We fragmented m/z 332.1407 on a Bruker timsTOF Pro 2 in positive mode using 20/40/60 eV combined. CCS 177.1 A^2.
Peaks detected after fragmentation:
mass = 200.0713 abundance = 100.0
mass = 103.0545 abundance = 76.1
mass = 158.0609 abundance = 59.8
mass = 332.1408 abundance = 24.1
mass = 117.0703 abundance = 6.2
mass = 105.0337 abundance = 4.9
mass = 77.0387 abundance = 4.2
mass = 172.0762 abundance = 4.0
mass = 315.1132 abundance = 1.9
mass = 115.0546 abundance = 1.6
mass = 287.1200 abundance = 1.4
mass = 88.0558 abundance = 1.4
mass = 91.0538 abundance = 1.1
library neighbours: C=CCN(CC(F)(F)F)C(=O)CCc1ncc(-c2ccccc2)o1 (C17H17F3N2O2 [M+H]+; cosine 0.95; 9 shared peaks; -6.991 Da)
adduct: [M+H]+
neutral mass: 331.1332
candidate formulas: C17H18FN3O3 (+0.6 ppm), C14H23Cl2N5 (+1.1 ppm), C11H23ClFN3O5 (+7.2 ppm); 54 CHNOPSFCl formulas within 10 ppm
formula: C17H18FN3O3
smiles: NC(=O)C1CC(F)CN1C(=O)CCc1ncc(-c2ccccc2)o1
